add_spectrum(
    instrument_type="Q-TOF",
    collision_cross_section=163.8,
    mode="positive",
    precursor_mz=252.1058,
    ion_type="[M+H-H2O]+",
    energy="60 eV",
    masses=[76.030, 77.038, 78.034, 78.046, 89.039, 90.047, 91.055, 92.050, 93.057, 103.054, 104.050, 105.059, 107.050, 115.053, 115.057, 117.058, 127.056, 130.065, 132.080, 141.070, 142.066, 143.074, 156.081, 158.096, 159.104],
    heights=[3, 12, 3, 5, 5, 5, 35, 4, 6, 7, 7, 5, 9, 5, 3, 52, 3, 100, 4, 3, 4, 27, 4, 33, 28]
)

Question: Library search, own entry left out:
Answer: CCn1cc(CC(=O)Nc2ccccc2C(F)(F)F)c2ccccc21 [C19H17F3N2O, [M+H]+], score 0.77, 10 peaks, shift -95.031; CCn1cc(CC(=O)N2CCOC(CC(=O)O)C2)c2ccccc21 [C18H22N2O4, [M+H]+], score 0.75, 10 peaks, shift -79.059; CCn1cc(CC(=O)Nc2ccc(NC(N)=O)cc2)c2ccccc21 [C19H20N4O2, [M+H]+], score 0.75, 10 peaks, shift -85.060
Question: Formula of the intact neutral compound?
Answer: C13H19NO3S
Question: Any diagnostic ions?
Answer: 77.038 = phenyl
Question: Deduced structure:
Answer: C1CCC(O)C1Nc1ccc(S(=O)(=O)CC)cc1
